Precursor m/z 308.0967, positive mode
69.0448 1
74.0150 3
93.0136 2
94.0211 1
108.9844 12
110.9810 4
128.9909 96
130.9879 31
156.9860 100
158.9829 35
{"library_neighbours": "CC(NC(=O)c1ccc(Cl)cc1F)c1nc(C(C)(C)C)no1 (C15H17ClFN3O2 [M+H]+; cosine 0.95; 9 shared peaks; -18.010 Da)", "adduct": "[M+H]+", "candidate_formulas": "C15H15ClFN3O (+2.1 ppm), C8H17N7O2S2 (+3.0 ppm), C7H13F4N5O4 (-3.1 ppm), C8H17F3N3O4P (-4.7 ppm), C9H16F3NO7 (+5.0 ppm); 47 CHNOPSFCl formulas within 10 ppm", "formula": "C15H15ClFN3O", "fragments": "156.9860 C7H3ClFO+, 128.9909 C6H3ClF+, 108.9844 C6H2Cl+", "rdbe": "9", "groups": "amide; benzene ring; piperidine; imidazole; aryl fluoride; aryl chloride", "smiles": "O=C(c1ccc(F)cc1Cl)N1CCCC(n2ccnc2)C1", "name": "1-(2-chloro-4-fluorobenzoyl)-3-(1H-imidazol-1-yl)piperidine", "instrument": "Bruker timsTOF Pro 2", "collision_energy": "60 eV", "ccs": "164.7"}
